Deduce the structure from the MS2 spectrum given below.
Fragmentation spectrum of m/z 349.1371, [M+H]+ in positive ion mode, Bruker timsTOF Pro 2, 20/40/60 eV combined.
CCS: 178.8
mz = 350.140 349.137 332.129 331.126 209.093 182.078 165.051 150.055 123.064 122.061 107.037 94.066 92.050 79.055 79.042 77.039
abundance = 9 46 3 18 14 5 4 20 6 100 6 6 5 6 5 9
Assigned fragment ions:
331.126 C18H17F2N2O2+, 209.093 C10H13N2O3+, 182.078 C10H10F2N+, 165.051 C10H7F2+, 150.055 C8H8NO2+
Calculated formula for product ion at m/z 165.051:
C10H7F2+
What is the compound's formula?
C18H18F2N2O3
Structure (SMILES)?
COc1cccc(CC(=O)N2CC(O)CC2c2ccc(F)c(F)c2)n1
